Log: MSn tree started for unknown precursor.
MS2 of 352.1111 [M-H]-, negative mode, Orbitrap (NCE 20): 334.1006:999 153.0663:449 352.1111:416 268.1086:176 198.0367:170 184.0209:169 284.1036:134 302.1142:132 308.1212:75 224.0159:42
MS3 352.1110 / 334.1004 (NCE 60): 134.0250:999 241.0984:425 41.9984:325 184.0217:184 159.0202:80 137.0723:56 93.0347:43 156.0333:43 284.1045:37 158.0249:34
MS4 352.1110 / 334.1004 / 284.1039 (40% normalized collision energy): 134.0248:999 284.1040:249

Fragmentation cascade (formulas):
C16H16F2N3O4-, minus H2O gives C16H14F2N3O3-, minus CF2 gives C15H14N3O3-
Formula: C16H17F2N3O4
Smiles: FC1(F)Oc2ccccc2N(CC(=O)NC2(C(N)=O)CCCC2)C1=O
